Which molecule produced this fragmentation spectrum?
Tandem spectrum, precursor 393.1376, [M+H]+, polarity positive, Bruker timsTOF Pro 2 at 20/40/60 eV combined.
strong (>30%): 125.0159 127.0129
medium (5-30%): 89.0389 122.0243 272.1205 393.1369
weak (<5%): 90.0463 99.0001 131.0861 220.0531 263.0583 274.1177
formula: C23H21ClN2O2
smiles: O=C(NCC1(c2ccccc2)CC1)c1ccc(=O)n(Cc2ccccc2Cl)c1
name: 1-[(2-chlorophenyl)methyl]-6-oxo-N-[(1-phenylcyclopropyl)methyl]-1,6-dihydropyridine-3-carboxamide
